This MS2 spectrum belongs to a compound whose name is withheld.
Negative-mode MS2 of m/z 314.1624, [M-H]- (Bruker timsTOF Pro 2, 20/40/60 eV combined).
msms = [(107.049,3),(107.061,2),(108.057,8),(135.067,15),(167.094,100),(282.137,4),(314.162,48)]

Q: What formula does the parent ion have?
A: C16H20N5O2-
Q: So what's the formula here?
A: C16H21N5O2
Q: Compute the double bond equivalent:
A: 9
Q: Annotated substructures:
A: amide; methoxy; pyridine; pyrrolidine
Q: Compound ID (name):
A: 1-[(3S,4S)-3-methoxy-4-(1H-1,2,3-triazol-4-yl)pyrrolidin-1-yl]-3-(5-methylpyridin-3-yl)propan-1-one
Q: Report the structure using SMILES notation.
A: C(=O)(CCc1cncc(C)c1)N1CC(OC)C(c2c[nH]nn2)C1
